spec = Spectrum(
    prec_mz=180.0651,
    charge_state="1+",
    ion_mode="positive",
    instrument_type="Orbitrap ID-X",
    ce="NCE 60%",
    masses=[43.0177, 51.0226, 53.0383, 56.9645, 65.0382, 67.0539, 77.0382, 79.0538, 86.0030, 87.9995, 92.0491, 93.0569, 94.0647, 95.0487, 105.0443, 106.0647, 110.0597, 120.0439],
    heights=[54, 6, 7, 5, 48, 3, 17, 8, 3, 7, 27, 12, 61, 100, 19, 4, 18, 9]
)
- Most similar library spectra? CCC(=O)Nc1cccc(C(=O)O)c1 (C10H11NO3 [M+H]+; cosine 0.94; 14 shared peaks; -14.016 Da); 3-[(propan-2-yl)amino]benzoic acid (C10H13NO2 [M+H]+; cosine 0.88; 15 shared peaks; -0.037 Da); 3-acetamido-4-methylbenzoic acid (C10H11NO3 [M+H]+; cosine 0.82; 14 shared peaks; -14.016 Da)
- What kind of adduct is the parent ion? [M+H]+
- Mass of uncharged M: 179.0582
- Possible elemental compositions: C7H11F2NS (-1.1 ppm), C9H9NO3 (-2.3 ppm), C4H10ClN5O (+2.4 ppm)
- Candidate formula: C9H9NO3
- Proposed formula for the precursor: C9H10NO3+
- Key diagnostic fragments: 77.0382 = phenyl
- Resolved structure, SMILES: CC(=O)Nc1cccc(C(=O)O)c1
- What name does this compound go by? 3-Acetamidobenzoic acid
